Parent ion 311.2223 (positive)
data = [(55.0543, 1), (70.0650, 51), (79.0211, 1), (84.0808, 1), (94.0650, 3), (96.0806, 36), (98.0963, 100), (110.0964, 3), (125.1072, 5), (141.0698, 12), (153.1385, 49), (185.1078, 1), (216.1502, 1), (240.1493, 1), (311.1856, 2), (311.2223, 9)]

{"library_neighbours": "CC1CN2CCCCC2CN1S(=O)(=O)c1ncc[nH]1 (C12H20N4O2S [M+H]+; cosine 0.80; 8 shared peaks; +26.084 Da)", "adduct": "[M+H]+", "formula": "C19H26N4", "precursor_ion": "C19H27N4+", "fragments": "153.1385 C9H17N2+, 98.0963 C6H12N+, 70.0650 C4H8N+", "smiles": "CN1CCC(N2CC(n3c(C4CC4)nc4ccccc43)C2)CC1", "instrument": "Orbitrap ID-X", "collision_energy": "NCE 30"}
